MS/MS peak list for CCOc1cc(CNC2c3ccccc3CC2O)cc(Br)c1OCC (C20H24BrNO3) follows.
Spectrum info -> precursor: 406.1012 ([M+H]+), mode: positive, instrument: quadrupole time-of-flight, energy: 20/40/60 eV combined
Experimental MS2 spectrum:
BIG PEAKS [30-100%]	200.955, 228.986, 257.018
MID-SIZE PEAKS [5-30%]	121.029, 133.065
SMALL PEAKS [0-5%]	94.041, 105.070, 406.101
